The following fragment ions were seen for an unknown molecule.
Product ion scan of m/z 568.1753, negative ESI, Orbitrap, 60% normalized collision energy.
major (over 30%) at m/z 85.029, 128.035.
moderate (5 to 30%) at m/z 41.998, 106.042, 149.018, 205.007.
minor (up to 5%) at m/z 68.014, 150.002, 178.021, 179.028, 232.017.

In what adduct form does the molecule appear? [M-H]-. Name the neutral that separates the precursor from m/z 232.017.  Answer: C18H24O6. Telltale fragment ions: 41.998 = cyanate. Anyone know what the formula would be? C28H31N3O8S. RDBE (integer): 15. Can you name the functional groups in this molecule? carboxylic acid; methoxy; benzene ring; thiophene; pyrimidine. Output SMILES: COc1ccccc1C(Cn1c(=O)n(C(C)(C)C(=O)O)c(=O)c2c(C)c(-c3ncco3)sc21)OC1CCOCC1. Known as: Firsocostat.
